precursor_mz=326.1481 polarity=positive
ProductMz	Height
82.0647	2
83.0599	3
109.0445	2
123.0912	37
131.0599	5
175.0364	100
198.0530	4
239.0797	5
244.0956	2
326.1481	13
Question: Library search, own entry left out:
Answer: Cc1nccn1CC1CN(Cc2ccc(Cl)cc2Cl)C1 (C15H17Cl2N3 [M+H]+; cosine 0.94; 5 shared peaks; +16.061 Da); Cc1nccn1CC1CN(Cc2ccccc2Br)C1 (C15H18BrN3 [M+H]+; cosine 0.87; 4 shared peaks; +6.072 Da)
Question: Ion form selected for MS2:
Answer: [M+H]+
Question: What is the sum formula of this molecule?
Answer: C16H18F3N3O
Question: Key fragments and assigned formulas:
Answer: 198.0530 C10H7F3N+; 175.0364 C8H6F3O+; 131.0599 C8H7N2+; 123.0912 C7H11N2+; 83.0599 C4H7N2+
Question: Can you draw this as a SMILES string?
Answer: Cc1nccn1CC1CN(Cc2ccc(OC(F)(F)F)cc2)C1
Question: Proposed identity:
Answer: 2-methyl-1-[(1-{[4-(trifluoromethoxy)phenyl]methyl}azetidin-3-yl)methyl]-1H-imidazole
Question: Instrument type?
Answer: Orbitrap ID-X
Question: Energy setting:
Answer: NCE 45%
